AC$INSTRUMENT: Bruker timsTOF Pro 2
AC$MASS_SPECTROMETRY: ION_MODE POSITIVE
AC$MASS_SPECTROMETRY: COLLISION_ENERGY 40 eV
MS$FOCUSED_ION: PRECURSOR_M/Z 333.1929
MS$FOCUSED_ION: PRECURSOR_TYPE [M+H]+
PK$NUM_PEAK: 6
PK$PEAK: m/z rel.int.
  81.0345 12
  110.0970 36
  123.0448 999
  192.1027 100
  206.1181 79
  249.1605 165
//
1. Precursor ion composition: C17H25N4O3+
2. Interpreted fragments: 249.1605 C14H21N2O2+, 206.1181 C12H16NO2+, 192.1027 C11H14NO2+, 123.0448 C7H7O2+, 110.0970 C7H12N+
3. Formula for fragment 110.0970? C7H12N+
4. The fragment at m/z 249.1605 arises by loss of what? C3H4N2O
5. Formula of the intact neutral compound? C17H24N4O3
6. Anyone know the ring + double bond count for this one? 8
7. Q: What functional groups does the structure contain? amide, tertiary amine, piperidine, furan
8. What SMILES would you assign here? Cc1cc(C(=O)NC2CCN(C(C)c3nnc(C)o3)CC2)c(C)o1
9. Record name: 2,5-dimethyl-N-{1-[1-(5-methyl-1,3,4-oxadiazol-2-yl)ethyl]piperidin-4-yl}furan-3-carboxamide
